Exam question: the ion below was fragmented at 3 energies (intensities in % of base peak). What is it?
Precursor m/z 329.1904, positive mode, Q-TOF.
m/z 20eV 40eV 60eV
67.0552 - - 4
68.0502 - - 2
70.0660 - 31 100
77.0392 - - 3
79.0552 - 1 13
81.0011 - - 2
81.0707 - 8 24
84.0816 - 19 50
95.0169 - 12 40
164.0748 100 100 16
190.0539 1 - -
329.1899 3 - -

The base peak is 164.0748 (C6H14NO2S+) when the collision energy is low and 70.0660 (C4H8N+) when it is high.
- In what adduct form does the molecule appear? [M+H]+
- Peak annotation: 164.0748 C6H14NO2S+, 95.0169 C2H7O2S+, 84.0816 C5H10N+, 81.0707 C6H9+, 79.0552 C6H7+, 70.0660 C4H8N+
- Formula: C16H28N2O3S
- Compound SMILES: CS(=O)(=O)CC1CCCN1C(=O)NC1CCCC(C2CC2)C1
